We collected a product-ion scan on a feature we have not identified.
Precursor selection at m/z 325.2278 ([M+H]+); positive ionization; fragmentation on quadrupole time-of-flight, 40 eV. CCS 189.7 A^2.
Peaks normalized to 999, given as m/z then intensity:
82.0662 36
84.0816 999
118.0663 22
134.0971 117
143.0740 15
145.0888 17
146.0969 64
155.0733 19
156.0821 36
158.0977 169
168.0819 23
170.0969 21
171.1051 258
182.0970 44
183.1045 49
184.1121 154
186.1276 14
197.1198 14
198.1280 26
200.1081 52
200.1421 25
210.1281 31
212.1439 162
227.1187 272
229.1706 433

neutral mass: 324.2202
precursor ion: C21H29N2O+
fragments: 229.1706 C15H21N2+, 227.1187 C14H15N2O+, 212.1439 C15H18N+, 184.1121 C13H14N+, 171.1051 C12H13N+, 158.0977 C11H12N+, 134.0971 C9H12N+, 84.0816 C5H10N+
diagnostic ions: 84.0816 = tetrahydropyridinium (piperidine type)
formula: C21H28N2O
rdbe: 9
groups: amide; benzene ring; indole; piperidine
smiles: CCc1cccc2c(C3CCN(C(=O)CC4CCC4)CC3)c[nH]c12
